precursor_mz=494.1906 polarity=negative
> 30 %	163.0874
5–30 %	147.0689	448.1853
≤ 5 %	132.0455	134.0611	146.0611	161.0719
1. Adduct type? [M+HCOO]-
2. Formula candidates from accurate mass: C13H33ClFN9OS2 (+0.4 ppm), C23H26F3N3O3 (-0.5 ppm), C24H30F2NO3P (-1.6 ppm), C23H32ClN3O2S (+4.5 ppm); 87 CHNOPSFCl formulas within 5 ppm
3. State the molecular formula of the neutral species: C23H26F3N3O3
4. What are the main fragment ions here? 448.1853 C23H25F3N3O3-, 163.0874 C9H11N2O-, 147.0689 C9H9NO-, 134.0611 C8H8NO-
5. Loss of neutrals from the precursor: CH2O2 (formic acid from the adduct) to 448.1853
6. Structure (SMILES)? O=C(NCc1cc2c([nH]c1=O)CCC2)NC(c1cccc(C(F)(F)F)c1)C1CCOCC1
7. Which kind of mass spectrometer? Orbitrap ID-X, MSn scans merged into one pseudo-MS2
8. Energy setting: merged NCE 15/20/40/60
